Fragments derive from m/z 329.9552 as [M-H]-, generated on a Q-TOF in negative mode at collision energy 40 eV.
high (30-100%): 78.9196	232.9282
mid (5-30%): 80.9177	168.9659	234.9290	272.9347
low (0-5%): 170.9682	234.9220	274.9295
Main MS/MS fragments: 232.9282 C7H6BrO2S-; 168.9659 C7H6Br-; 78.9196 Br-. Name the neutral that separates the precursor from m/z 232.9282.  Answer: C3H3N3O. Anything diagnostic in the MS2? 78.9196 = bromide. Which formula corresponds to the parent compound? C10H10BrN3O3S. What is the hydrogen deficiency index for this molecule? 7. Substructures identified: aniline nitrogen, sulfonamide, benzene ring, aryl bromide. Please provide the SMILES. Cc1nc(NS(=O)(=O)c2cc(Br)ccc2C)no1.
